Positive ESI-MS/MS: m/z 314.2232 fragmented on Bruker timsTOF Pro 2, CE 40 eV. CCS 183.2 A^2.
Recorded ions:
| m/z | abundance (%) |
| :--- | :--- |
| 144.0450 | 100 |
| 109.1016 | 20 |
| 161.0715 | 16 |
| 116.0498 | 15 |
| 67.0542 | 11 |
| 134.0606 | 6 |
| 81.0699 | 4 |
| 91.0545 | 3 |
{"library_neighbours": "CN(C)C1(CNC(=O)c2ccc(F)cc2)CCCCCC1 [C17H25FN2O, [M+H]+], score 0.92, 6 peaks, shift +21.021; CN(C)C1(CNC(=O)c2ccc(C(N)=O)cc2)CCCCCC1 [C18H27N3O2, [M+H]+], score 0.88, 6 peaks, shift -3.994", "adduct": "[M+H]+", "candidate_formulas": "C19H27N3O (+1.6 ppm), C9H28FN9S (-4.2 ppm), C18H32ClNO (-4.2 ppm), C13H29F2N3O3 (-5.7 ppm); 11 CHNOPSFCl formulas within 10 ppm", "formula": "C19H27N3O", "precursor_ion": "C19H28N3O+", "diagnostic_ions": "91.0545 = benzyl/tropylium", "smiles": "CN(C)C1(CNC(=O)c2cccc(CC#N)c2)CCCCCC1"}
